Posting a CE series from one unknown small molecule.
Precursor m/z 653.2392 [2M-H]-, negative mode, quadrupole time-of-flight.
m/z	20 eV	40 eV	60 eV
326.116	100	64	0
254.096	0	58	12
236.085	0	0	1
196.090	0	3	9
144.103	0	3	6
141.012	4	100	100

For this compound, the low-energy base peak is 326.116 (C16H21ClNO4-) and the high-energy base peak is 141.012 (C7H6ClO-).
Top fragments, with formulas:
326.116 C16H21ClNO4-; 254.096 C13H17ClNO2-; 141.012 C7H6ClO-
Molecular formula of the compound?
C16H22ClNO4
Structure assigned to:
3-[2-(3-chloro-2-methylphenoxy)-N-(2-methylpropyl)acetamido]propanoic acid
Candidate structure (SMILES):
Cc1c(Cl)cccc1OCC(=O)N(CCC(=O)O)CC(C)C
